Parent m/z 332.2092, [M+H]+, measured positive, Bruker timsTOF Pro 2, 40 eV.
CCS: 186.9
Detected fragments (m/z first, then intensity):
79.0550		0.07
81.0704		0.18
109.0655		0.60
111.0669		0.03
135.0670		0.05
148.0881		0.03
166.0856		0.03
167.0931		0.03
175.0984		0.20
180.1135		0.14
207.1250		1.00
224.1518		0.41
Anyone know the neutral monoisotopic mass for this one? 331.2008. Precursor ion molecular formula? C17H26N5O2+. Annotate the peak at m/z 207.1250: C10H15N4O+. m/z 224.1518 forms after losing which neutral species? C7H8O. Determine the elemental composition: C17H25N5O2. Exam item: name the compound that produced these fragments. N-{[(2R,4R)-1-(6-aminopyrimidin-4-yl)-4-methoxypyrrolidin-2-yl]methyl}-2-cyclopentylideneacetamide. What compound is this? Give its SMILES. COC1CC(CNC(=O)C=C2CCCC2)N(c2cc(N)ncn2)C1.
